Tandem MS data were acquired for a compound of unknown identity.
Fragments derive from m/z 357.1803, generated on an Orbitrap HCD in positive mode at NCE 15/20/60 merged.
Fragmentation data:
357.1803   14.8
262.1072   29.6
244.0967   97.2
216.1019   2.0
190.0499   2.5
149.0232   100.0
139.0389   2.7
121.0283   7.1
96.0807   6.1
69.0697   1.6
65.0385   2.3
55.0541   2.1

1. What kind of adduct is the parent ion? [M+H]+
2. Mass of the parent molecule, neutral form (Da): 356.1736
3. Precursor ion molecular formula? C20H25N2O4+
4. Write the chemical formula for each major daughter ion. 244.0967 C14H14NO3+, 121.0283 C7H5O2+, 96.0807 C6H10N+
5. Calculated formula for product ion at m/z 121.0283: C7H5O2+
6. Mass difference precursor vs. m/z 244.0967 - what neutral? C6H11NO
7. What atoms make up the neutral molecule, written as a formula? C20H24N2O4
8. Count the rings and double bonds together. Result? 10
9. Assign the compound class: Benzenoids > Benzene and substituted derivatives > Benzoic acids and derivatives
10. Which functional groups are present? amide, imide, benzene ring
11. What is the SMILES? O=C1CCCCCN1C(=O)c1cccc(C(=O)N2CCCCCC2=O)c1
